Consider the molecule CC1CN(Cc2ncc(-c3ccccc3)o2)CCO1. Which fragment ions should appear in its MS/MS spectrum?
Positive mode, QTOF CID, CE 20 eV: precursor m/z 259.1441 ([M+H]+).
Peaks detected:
m (5–30 %) at m/z 103.0541, 259.1448.
s (> 30 %) at m/z 114.0917, 158.0608.
CCS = 163.4
